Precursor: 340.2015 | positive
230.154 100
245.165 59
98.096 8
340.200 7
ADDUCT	[M+H]+
NEUTRAL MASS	339.1947
CANDIDATE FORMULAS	C15H26ClN7 (+1.2 ppm), C20H25N3O2 (-1.3 ppm), C13H22FN9O (+3.2 ppm), C15H28F3N3S (-4.1 ppm); 14 CHNOPSFCl formulas within 5 ppm
FORMULA	C20H25N3O2
PRECURSOR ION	C20H26N3O2+
FRAGMENTS	230.154 C15H20NO+; 98.096 C6H12N+
SMILES	Cc1ccc(CC(=O)N2CCCC(COc3ncc(C)cn3)C2)cc1
INSTRUMENT	Orbitrap ID-X
COLLISION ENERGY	NCE 15%
